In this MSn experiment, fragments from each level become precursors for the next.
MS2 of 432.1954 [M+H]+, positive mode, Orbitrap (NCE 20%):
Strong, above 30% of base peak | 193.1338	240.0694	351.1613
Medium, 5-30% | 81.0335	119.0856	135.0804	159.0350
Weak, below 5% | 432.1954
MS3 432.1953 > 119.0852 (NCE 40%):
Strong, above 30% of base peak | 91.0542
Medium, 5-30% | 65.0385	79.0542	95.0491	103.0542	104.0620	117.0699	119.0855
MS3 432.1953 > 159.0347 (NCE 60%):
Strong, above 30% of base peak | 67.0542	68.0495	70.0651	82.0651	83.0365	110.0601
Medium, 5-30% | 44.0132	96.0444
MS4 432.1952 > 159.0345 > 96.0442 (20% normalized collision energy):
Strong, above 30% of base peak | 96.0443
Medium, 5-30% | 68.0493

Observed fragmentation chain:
C22H30N3O4S+ -(C16H21N2O2)-> C6H9NO2S+ -(CH3OS)-> C5H6NO+
1. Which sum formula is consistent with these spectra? C22H29N3O4S
2. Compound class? Ethers
3. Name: lafutidine
4. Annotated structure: o1cccc1C[S+]([O-])CC(=O)NCC=CCOc1cc(CN2CCCCC2)ccn1
